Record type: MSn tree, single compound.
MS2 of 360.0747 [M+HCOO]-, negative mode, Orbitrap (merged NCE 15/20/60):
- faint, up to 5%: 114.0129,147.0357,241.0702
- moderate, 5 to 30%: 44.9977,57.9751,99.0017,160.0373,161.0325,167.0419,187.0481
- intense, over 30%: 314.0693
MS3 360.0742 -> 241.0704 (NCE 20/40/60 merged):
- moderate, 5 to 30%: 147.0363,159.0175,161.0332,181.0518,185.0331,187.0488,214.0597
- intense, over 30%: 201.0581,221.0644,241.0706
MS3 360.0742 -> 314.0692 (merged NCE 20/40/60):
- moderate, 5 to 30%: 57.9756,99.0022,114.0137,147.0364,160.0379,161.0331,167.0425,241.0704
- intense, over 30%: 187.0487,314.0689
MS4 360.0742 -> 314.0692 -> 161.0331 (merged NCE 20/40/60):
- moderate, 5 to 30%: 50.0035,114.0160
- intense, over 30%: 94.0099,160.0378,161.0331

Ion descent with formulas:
C13H13F3N5O2S- -(CH2O2)-> C12H11F3N5S- -(C6H7N3S)-> C6H4F3N2-
1. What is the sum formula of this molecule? C12H12F3N5S
2. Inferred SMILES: Cc1nnc(N2CC(Nc3ccc(C(F)(F)F)cn3)C2)s1
